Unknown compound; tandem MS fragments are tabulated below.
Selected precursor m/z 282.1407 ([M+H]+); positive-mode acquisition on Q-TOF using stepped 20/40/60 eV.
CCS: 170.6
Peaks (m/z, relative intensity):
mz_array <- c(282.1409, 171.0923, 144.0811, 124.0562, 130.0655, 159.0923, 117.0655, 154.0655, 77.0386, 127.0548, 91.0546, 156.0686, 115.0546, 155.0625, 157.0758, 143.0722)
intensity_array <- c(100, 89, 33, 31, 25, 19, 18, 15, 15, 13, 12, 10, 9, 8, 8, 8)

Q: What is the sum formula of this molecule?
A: C17H16FN3
Q: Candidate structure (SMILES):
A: Cc1ccc(-c2n[nH]cc2CNc2ccccc2F)cc1
